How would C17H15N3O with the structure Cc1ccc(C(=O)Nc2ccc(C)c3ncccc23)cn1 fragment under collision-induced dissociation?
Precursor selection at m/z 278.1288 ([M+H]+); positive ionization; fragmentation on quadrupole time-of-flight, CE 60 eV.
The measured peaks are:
160.0761 4
159.0915 4 C10H11N2+
157.0769 100 C10H9N2+
145.0532 3
144.0696 4 C9H8N2+
142.0532 10 C9H6N2+
130.0658 57 C9H8N+
120.0452 5 C7H6NO+
117.0579 8
103.0545 2
92.0500 54 C6H6N+
65.0397 6
CCS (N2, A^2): 169.6
